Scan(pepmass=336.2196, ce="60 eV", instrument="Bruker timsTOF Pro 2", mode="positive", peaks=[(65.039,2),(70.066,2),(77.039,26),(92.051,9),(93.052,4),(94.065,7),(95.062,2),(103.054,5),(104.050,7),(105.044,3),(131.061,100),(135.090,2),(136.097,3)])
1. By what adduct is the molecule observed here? [M+H]+
2. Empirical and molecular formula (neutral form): C20H25N5
3. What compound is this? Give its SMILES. CN(Cc1cccnc1)CC1CCN(Cc2cccc3cn[nH]c23)C1
